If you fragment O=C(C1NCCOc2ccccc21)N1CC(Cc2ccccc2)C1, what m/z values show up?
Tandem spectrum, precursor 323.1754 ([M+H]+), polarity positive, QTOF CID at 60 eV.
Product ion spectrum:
77.039	7	C6H5+
91.054	24	C7H7+
103.055	14	C8H7+
120.045	11	C7H6NO+
121.065	12	C8H9O+
131.050	22	C9H7O+
133.053	6	C8H7NO+
148.076	100	C9H10NO+
CCS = 174.5
